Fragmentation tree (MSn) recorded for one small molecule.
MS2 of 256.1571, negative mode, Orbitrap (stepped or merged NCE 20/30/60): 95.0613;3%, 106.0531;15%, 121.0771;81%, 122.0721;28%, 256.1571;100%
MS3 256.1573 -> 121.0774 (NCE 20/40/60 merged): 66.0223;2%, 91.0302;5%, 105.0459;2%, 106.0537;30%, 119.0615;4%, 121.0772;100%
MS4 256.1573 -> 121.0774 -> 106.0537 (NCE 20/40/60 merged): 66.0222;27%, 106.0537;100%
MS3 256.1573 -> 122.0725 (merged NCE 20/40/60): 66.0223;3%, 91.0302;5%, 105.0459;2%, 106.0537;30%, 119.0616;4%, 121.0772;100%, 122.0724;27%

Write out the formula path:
C14H18N5- -(C7H9N3)-> C7H9N2- -(CH3)-> C6H6N2-
C14H18N5- -(C8H10N2)-> C6H8N3-
adduct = [M-H]-
formula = C14H19N5
smiles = Cc1cnc(C)c(N2CCC(c3ncc[nH]3)CC2)n1
